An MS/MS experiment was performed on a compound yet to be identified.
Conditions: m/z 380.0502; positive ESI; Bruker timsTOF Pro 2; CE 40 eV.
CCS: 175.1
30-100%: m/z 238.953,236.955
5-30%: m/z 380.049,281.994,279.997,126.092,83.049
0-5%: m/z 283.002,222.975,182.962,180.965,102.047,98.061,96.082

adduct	[M+H]+
neutral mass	379.0419
precursor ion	C17H19BrNO4+
fragments	279.997 C12H11BrNO2+, 236.955 C10H6BrO2+, 126.092 C7H12NO+, 83.049 C5H7O+
formula	C17H18BrNO4
rdbe	9
groups	amide; benzene ring; morpholine; furan; aryl bromide
smiles	Cc1c(C(=O)N2CCOCC23CCOC3)oc2c(Br)cccc12
name	6-(7-bromo-3-methyl-1-benzofuran-2-carbonyl)-2,9-dioxa-6-azaspiro[4.5]decane
